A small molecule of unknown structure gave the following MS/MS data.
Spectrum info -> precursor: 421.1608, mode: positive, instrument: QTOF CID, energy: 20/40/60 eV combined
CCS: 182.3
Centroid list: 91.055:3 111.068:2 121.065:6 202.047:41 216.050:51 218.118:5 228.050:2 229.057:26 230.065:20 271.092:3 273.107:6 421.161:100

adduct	[M+H]+
formula	C19H19F3N6O2
smiles	Cc1ccc(OCC(=O)N2CCN(c3cc(C(F)(F)F)nc4ncnn34)CC2)cc1
